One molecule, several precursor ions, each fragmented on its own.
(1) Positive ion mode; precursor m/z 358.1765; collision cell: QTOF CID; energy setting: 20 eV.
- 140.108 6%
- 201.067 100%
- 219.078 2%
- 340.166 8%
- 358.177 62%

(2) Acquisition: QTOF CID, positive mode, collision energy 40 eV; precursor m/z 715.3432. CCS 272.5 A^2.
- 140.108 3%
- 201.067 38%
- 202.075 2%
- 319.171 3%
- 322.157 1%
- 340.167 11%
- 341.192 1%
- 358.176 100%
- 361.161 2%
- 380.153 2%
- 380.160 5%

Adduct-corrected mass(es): 357.1692 from 358.1765 as [M+H]+; 357.1680 from 715.3432 as [2M+H]+.
formula: C19H23N3O4
fragments: from the [2M+H]+ precursor, 358.176 C19H24N3O4+, 340.167 C19H22N3O3+, 201.067 C11H9N2O2+
smiles: COc1ccc(-n2ccc(C(=O)N3CCCCC3CCC(=O)O)n2)cc1
name: 3-{1-[1-(4-methoxyphenyl)-1H-pyrazole-3-carbonyl]piperidin-2-yl}propanoic acid
